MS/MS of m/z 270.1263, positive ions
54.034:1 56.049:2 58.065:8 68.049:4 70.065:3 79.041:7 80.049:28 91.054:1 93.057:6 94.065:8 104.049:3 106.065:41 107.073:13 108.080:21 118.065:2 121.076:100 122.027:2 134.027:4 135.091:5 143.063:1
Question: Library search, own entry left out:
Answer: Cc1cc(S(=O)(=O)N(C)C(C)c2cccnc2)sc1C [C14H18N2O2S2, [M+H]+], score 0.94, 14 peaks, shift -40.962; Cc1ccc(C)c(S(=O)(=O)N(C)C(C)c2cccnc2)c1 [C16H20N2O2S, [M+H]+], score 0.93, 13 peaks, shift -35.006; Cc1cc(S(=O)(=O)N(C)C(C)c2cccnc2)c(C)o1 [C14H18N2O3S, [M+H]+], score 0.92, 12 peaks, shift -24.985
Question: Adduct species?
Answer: [M+H]+
Question: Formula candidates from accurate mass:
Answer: C9H17F2N3O4 (+1.2 ppm), C14H20ClNO2 (+2.8 ppm), C12H19N3O2S (-2.9 ppm), C13H20NO3P (+3.5 ppm); 9 CHNOPSFCl formulas within 5 ppm
Question: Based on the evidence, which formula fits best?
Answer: C12H19N3O2S
Question: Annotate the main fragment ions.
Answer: 121.076 C7H9N2+, 108.080 C7H10N+, 107.073 C7H9N+, 106.065 C7H8N+, 94.065 C6H8N+, 80.049 C5H6N+, 79.041 C5H5N+, 58.065 C3H8N+
Question: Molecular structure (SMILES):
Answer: O=S(=O)(N1CCCC1)N(C)C(C)c1cccnc1
Question: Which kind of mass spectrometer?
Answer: Orbitrap ID-X
Question: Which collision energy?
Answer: NCE 60%
